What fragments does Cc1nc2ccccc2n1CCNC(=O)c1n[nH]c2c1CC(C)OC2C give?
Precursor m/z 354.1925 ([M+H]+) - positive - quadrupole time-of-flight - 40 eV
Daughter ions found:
BEGIN PEAKS
Masse 222.1243, Int. 100
Masse 179.0821, Int. 30
Masse 178.0980, Int. 80
Masse 135.0559, Int. 11
Masse 134.0716, Int. 14
Masse 133.0764, Int. 14
END PEAKS
Ion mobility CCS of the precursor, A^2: 182.8
